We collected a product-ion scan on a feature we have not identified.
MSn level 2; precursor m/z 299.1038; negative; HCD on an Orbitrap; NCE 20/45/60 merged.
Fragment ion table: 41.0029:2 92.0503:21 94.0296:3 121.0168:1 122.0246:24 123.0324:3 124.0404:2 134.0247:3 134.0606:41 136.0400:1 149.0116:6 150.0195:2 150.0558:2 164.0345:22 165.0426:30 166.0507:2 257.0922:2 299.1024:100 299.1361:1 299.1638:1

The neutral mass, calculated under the [M-H]- assumption, is 299.1038 + 1.0073 = 300.1111 Da.
Got 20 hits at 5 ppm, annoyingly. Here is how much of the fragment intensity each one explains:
C16H16N2O4 +0.2 ppm, 100%
C11H17ClN6O2 +3.1 ppm, 100%
C10H17N6O3P +3.7 ppm, 100%
Candidate C16H16N2O4 preferred (+0.2 ppm, RDBE 10); candidates such as C11H17ClN6O2 achieve the same coverage only with more heteroatom kinds.
Product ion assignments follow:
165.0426 C8H7NO3-, loss of C8H8NO
164.0345 C8H6NO3-, loss of C8H9NO
149.0116 C7H3NO3-, loss of C9H12NO
134.0606 C8H8NO-, loss of C8H7NO3
122.0246 C6H4NO2-, loss of C10H11NO2
94.0296 C5H4NO-, loss of C11H11NO3
92.0503 C6H6N-, loss of C10H9NO4
Annotated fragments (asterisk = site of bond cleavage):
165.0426 *Oc1ccc(NC(C)=O)cc1O
164.0345 *Oc1ccc(NC(C)=O)cc1O
149.0116 *Oc1ccc(NC(*)=O)cc1O
134.0606 *c1ccc(NC(C)=O)cc1
Formula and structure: C16H16N2O4; CC(=O)Nc1ccc(Oc2ccc(NC(C)=O)cc2O)cc1
